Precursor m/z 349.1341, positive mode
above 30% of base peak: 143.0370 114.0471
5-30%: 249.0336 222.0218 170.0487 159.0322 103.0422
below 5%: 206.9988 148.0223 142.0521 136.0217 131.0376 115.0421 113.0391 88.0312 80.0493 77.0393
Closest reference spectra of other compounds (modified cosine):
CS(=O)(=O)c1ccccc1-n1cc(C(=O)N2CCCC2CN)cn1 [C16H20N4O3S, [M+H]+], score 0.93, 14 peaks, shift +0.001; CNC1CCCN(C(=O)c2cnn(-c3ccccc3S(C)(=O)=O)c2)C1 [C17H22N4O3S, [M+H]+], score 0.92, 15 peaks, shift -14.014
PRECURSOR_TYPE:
[M+H]+
What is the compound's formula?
C16H20N4O3S
Which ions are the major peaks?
249.0336 C11H9N2O3S+, 170.0487 C10H6N2O+, 77.0393 C6H5+
In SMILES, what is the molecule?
CC1CN(C(=O)c2cnn(-c3ccccc3S(C)(=O)=O)c2)CCN1
Identified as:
1-[1-(2-methanesulfonylphenyl)-1H-pyrazole-4-carbonyl]-3-methylpiperazine
MS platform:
Bruker timsTOF Pro 2
CE:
60 eV
CCS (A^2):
180.9
